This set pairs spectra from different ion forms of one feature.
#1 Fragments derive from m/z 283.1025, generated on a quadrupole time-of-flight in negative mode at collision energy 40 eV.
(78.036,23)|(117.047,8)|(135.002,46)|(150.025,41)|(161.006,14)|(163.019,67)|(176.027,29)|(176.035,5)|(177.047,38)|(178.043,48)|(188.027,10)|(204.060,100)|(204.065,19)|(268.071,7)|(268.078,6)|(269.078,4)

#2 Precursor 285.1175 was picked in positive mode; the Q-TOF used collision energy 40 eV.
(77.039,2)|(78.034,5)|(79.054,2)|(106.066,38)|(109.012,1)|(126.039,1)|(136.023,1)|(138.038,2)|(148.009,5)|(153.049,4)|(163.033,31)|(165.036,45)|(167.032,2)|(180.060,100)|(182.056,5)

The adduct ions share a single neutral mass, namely 284.1098 from 283.1025 as [M-H]-; 284.1102 from 285.1175 as [M+H]+.
1. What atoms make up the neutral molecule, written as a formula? C15H16N4S
2. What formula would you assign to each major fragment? from the [M-H]- precursor, 204.060 C10H10N3S-; 178.043 C8H8N3S-; 163.019 C7H5N3S-; 150.025 C7H6N2S-; 135.002 C6H3N2S-
3. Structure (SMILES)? c1nc(NC(C)c2cccnc2)c2cc(CC)sc2n1
